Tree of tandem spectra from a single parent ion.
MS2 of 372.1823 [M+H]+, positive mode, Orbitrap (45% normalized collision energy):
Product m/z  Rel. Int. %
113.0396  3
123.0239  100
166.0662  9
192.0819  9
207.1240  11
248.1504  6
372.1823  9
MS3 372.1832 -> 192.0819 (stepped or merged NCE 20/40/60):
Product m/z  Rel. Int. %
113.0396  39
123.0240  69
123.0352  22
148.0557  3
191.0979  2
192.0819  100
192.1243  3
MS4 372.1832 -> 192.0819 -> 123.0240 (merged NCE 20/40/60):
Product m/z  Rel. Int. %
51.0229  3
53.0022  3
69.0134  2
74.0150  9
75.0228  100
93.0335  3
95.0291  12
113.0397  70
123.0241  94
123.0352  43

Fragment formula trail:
C19H23FN5O2+ -(C8H12N4O)-> C11H11FNO+ -(C4H7N)-> C7H4FO+
Question: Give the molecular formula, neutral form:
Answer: C19H22FN5O2
Question: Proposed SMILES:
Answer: O=C(c1cccc(F)c1)N1CCN(c2cc(N3CCOCC3)ncn2)CC1
